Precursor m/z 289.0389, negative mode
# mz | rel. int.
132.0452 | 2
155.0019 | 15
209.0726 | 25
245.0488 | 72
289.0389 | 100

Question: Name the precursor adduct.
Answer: [M-H]-
Question: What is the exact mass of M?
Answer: 290.0458
Question: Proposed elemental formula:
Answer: C14H11ClN2O3
Question: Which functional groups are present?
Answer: carboxylic acid; amide; benzene ring; pyridine; aryl chloride
Question: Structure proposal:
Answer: O=C(O)c1cccc(CNC(=O)c2ccc(Cl)cn2)c1
Question: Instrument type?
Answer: Bruker timsTOF Pro 2
Question: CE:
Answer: 20 eV
Question: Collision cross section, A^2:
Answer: 178.8
